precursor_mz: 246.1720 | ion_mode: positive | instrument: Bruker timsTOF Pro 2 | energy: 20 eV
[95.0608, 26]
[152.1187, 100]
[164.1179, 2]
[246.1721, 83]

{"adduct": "[M+H]+", "neutral_mass": "245.1640", "formula": "C13H19N5", "fragments": "152.1187 C8H14N3+, 95.0608 C5H7N2+", "rdbe": "7", "groups": "secondary amine, imidazole, pyrazole", "smiles": "Cc1n[nH]cc1CNCC1CCc2nccn2C1", "name": "({5H,6H,7H,8H-imidazo[1,2-a]pyridin-6-yl}methyl)[(3-methyl-1H-pyrazol-4-yl)methyl]amine"}
